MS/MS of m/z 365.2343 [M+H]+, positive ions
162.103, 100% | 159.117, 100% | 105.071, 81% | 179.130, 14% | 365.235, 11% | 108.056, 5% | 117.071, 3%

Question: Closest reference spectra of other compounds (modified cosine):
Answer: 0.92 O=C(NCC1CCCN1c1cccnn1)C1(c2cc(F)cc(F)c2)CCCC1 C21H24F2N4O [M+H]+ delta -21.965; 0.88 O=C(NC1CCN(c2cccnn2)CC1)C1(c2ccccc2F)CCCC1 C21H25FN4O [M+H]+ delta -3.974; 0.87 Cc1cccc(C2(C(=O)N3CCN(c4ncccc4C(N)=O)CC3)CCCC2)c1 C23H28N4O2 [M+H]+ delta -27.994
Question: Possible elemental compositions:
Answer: C22H28N4O (+2.0 ppm), C20H33N2O2P (-2.6 ppm), C18H34ClFN2O2 (-6.2 ppm), C19H32N4OS (-7.3 ppm); 29 CHNOPSFCl formulas within 10 ppm
Question: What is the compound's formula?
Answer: C22H28N4O
Question: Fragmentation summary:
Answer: 179.130 C9H15N4+, 162.103 C9H12N3+, 159.117 C12H15+, 108.056 C5H6N3+, 105.071 C8H9+
Question: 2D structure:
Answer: Cc1ccccc1C1(C(=O)NCC2CCCN2c2cccnn2)CCCC1
Question: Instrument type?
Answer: Bruker timsTOF Pro 2
Question: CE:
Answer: 40 eV
Question: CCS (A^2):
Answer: 191.0
